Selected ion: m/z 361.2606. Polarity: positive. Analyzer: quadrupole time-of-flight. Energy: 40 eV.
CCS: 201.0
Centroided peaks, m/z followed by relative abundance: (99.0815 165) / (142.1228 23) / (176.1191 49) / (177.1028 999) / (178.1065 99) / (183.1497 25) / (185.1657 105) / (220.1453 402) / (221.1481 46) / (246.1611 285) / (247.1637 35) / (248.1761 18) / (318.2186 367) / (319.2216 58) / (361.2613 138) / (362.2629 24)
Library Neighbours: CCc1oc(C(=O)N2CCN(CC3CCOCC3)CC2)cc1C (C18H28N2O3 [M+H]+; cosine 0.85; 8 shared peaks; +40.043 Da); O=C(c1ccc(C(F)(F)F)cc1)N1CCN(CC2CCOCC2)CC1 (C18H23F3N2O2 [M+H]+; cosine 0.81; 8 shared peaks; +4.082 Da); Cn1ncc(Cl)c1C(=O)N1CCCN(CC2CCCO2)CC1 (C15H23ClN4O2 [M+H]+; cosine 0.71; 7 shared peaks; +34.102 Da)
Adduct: [M+H]+
Formula: C20H32N4O2
Fragments: 318.2186 C18H28N3O2+, 220.1453 C12H18N3O+, 177.1028 C10H13N2O+
Smiles: O=C(c1cc(C2CCCCC2)n[nH]1)N1CCN(CC2CCOCC2)CC1
